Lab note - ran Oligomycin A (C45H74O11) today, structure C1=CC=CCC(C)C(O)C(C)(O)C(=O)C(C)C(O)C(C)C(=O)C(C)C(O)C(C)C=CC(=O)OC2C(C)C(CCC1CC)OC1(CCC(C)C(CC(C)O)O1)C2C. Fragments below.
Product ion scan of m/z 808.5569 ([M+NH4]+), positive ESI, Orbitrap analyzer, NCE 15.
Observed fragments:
181.122;22%[C11H17O2+] 207.175;29% 223.170;25% 225.185;100% 429.338;35% 447.348;30%
